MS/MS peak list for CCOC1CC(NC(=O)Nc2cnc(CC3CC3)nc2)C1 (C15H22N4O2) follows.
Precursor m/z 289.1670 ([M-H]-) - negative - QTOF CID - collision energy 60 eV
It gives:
strong (>30%): 107.049 148.088
medium (5-30%): 121.077 133.064
weak (<5%): 80.037 147.080
Collision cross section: 183.4
